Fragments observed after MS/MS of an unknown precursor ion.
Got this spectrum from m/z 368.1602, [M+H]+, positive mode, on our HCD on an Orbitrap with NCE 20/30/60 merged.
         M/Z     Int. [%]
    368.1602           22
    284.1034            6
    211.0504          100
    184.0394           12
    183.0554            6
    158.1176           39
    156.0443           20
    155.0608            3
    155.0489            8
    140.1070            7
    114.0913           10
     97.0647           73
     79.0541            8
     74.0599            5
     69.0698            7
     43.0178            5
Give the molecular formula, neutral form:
C20H21N3O4
Best-matching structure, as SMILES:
O=C(c1cn[nH]c1-c1cc2ccccc2o1)N1CCOC2(CCCOC2)C1
